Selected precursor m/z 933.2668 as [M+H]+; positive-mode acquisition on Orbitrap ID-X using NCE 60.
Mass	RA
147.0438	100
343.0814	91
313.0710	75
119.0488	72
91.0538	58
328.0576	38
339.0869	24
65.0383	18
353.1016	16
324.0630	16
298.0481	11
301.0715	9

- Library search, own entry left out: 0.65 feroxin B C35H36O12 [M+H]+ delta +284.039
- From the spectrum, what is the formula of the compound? C43H48O23
- Predicted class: Phenylpropanoids and polyketides > Flavonoids > Flavonoid glycosides
- Moieties: ester; phenol; alcohol; methoxy; glycoside; benzene ring
- Canonical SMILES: COc1cc(-c2cc(=O)c3c(O)c(C4OC(CO)C(O)C(OC5OC(CO)C(O)C(O)C5OC5OC(CO)C(O)C(O)C5O)C4OC(=O)C=Cc4ccc(O)cc4)c(O)cc3o2)ccc1O
